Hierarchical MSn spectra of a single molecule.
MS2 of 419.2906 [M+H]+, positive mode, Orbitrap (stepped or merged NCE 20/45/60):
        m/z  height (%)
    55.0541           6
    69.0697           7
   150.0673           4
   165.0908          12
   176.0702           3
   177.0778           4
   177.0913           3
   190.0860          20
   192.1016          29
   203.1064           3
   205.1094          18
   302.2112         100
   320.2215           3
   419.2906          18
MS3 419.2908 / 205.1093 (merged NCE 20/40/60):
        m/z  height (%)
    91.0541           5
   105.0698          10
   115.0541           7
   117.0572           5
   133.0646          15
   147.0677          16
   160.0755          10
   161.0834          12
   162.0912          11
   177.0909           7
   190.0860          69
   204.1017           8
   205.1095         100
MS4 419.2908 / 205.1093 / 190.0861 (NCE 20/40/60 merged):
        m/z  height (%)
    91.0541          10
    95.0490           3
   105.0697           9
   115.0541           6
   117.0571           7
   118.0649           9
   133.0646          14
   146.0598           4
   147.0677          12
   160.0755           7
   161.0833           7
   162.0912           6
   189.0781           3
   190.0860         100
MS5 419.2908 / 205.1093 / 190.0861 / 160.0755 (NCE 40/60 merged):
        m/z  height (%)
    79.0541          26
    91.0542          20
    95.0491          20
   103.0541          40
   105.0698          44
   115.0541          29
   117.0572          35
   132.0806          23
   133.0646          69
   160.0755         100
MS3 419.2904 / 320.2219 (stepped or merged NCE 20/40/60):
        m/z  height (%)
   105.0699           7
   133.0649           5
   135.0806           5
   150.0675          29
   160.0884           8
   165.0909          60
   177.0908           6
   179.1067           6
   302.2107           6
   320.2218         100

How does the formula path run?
C24H39N2O4+, minus C12H24NO2 gives C12H15NO2+, minus CH3 gives C11H12NO2+, minus CH2O gives C10H10NO+
C24H39N2O4+, minus C5H9NO gives C19H30NO3+
Question: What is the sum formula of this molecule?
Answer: C24H38N2O4
Question: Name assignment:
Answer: Valbenazine
Question: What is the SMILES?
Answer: COc1cc2c(cc1OC)C1CC(OC(=O)C(N)C(C)C)C(CC(C)C)CN1CC2
